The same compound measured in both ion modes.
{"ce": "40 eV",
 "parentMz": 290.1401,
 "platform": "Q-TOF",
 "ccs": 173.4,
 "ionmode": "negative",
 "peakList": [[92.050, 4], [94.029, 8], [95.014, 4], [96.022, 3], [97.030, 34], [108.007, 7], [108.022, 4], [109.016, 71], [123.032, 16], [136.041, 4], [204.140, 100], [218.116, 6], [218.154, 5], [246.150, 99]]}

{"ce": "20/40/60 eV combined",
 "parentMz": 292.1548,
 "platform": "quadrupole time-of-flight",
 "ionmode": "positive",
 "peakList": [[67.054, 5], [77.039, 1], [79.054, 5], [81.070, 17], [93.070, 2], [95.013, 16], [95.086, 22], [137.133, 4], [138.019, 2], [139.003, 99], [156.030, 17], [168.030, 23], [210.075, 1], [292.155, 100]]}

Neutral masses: 291.1474 from 290.1401 as [M-H]-, 291.1475 from 292.1548 as [M+H]+.
{"formula": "C16H21NO4", "fragments": "from the [M+H]+ precursor, 168.030 C7H6NO4+, 156.030 C6H6NO4+, 139.003 C6H3O4+, 95.086 C7H11+, 81.070 C6H9+", "name": "5-(2-cyclohexylpyrrolidine-1-carbonyl)furan-2-carboxylic acid", "smiles": "c1(C(=O)O)ccc(C(=O)N2CCCC2C2CCCCC2)o1"}
